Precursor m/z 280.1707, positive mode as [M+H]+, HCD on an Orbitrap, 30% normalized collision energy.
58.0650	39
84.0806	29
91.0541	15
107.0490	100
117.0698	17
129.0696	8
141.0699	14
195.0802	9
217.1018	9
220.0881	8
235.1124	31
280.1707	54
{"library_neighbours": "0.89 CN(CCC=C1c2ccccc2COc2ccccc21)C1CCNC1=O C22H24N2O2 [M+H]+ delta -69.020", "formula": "C19H21NO", "diagnostic_ions": "91.0541 = benzyl/tropylium; 58.0650 = dimethyliminium", "class": "Organoheterocyclic compounds > Benzoxepines > Dibenzoxepines", "smiles": "c1ccc2c(c1)C(=CCCN(C)C)c1ccccc1OC2", "name": "doxepin"}
